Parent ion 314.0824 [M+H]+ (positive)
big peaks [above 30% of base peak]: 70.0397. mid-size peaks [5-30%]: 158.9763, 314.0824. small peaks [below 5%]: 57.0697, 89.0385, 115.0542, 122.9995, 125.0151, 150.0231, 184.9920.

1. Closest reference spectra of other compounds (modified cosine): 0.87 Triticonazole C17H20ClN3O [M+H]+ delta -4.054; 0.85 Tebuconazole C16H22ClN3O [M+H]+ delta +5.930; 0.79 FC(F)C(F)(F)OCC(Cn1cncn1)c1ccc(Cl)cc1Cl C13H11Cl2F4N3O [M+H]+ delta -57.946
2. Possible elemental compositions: C14H17Cl2N3O (+0.8 ppm), C10H12FN7O2S (-1.9 ppm), C10H18ClFN3O3P (-2.3 ppm), C20H11NO3 (+3.9 ppm); 31 CHNOPSFCl formulas within 5 ppm
3. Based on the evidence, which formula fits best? C14H17Cl2N3O
4. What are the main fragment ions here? 184.9920 C9H7Cl2+; 158.9763 C7H5Cl2+; 125.0151 C7H6Cl+; 70.0397 C2H4N3+
5. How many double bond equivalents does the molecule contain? 7
6. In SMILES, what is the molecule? CCCCC(O)(Cn1cncn1)c1ccc(Cl)cc1Cl
7. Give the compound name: Hexaconazole
8. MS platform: Orbitrap ID-X, MSn scans merged into one pseudo-MS2
9. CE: merged NCE 20/30/40/60
